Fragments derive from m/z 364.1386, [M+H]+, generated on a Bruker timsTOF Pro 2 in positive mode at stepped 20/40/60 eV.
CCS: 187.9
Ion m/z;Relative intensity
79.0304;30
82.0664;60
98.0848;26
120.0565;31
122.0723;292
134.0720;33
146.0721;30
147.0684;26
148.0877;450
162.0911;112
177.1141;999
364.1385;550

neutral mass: 363.1307
formula: C17H16F3N5O
precursor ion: C17H17F3N5O+
fragments: 82.0664 C5H8N+
rdbe: 11
groups: tertiary amine, benzene ring, piperazine, trifluoromethyl
smiles: c1(N2CCN(Cc3nc4cc(C(F)(F)F)ccc4o3)CC2)cnccn1
